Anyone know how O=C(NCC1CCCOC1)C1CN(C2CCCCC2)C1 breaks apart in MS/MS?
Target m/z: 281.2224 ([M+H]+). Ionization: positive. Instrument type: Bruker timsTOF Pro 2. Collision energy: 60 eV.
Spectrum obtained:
strong (>30%): 79.055 81.071 83.086 98.098
medium (5-30%): 84.045 99.081 116.107 170.118
Ion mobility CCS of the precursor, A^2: 174.8
